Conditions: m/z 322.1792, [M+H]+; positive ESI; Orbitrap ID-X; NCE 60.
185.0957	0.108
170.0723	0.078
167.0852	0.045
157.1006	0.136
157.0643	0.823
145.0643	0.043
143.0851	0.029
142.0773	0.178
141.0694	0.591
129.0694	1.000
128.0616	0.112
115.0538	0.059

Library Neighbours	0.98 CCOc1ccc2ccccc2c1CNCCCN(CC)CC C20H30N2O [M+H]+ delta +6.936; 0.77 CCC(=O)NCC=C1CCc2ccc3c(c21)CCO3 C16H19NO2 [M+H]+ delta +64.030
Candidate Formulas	C13H27N3O4S (-0.9 ppm), C16H23F4NO (+1.1 ppm), C21H23NO2 (-3.0 ppm), C12H25FN5O2P (-3.3 ppm); 13 CHNOPSFCl formulas within 5 ppm
Formula	C21H23NO2
Fragments	157.0643 C11H9O+; 141.0694 C11H9+; 129.0694 C10H9+
Smiles	CCOc1ccc2ccccc2c1CNCC(O)c1ccccc1
